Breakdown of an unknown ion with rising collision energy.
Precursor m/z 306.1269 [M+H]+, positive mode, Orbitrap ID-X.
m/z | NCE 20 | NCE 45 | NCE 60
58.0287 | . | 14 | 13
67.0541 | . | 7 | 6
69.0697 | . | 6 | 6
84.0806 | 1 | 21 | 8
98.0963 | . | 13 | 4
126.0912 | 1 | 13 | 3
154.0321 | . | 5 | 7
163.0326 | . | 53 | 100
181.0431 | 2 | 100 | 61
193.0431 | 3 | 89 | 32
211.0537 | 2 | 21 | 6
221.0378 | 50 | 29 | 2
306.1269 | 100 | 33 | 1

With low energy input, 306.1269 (C15H20N3O2S+) is the prominent product ion; with high energy input, 163.0326 (C8H7N2S+) is.
For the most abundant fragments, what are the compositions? 221.0378 C10H9N2O2S+, 193.0431 C9H9N2OS+, 181.0431 C8H9N2OS+, 163.0326 C8H7N2S+, 126.0912 C7H12NO+, 98.0963 C6H12N+, 84.0806 C5H10N+, 58.0287 C2H4NO+
Formula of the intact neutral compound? C15H19N3O2S
Top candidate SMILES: Cc1sc2ncn(CC(=O)NC3CCCC3)c(=O)c2c1C
